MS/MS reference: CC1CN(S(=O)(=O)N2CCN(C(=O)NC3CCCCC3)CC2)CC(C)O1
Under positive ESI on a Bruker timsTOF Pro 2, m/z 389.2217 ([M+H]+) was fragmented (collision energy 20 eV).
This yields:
Strong | 264.1378 [C10H22N3O3S+]
Medium | 116.1072 [C6H14NO+], 149.0381 [C4H9N2O2S+], 266.1350
Weak | 389.2210 [C17H33N4O4S+]
